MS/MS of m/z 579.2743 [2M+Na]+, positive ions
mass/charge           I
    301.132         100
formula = C18H18N2O
fragments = 301.132 C18H18N2NaO+
instrument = Bruker timsTOF Pro 2
collision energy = 20/40/60 eV combined
ccs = 246.7
